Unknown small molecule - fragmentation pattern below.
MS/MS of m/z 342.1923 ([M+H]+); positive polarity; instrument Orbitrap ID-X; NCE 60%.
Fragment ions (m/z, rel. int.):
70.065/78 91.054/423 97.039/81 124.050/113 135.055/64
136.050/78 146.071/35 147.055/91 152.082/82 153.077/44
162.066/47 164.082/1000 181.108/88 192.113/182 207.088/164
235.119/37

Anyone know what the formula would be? C18H23N5O2
Enter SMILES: C1C(NC(=O)NCc2ccccc2)CCN1c1nccnc1OCC
What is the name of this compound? 1-BENZYL-3-[1-(3-ETHOXYPYRAZIN-2-YL)PYRROLIDIN-3-YL]UREA
